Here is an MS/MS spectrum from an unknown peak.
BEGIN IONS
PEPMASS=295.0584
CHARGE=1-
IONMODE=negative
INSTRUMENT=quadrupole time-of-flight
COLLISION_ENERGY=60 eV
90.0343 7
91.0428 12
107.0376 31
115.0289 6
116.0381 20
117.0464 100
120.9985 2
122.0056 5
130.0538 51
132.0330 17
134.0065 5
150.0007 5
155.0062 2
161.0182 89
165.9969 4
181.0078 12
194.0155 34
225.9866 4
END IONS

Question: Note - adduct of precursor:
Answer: [M-H]-
Question: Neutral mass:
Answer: 296.0653
Question: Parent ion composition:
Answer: C13H15N2O2S2-
Question: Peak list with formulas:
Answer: 161.0182 C8H5N2S-, 130.0538 C8H6N2-, 117.0464 C7H5N2-
Question: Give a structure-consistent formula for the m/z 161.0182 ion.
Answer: C8H5N2S-
Question: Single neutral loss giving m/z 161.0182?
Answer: C5H10O2S
Question: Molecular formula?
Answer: C13H16N2O2S2
Question: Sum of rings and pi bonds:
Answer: 7
Question: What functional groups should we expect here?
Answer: sulfonamide; thioether; benzene ring
Question: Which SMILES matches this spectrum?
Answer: C1CCC(SCC2=Nc3ccccc3S(=O)(=O)N2)C1
